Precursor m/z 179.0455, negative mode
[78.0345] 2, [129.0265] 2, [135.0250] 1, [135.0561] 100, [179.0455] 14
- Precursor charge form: [M-H]-
- Candidate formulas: C6H10F2N2S (-2.8 ppm), C8H8N2O3 (-4.0 ppm)
- From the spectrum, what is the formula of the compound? C8H8N2O3
- Write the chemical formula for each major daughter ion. 135.0561 C7H7N2O-
- What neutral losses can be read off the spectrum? CO2 (carbon dioxide) to 135.0561
- Report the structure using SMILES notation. CNC(=O)c1cccc(C(=O)O)n1
- Can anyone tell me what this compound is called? 6-(methylcarbamoyl)pyridine-2-carboxylic acid
- Instrument: Orbitrap ID-X
- Energy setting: NCE 15
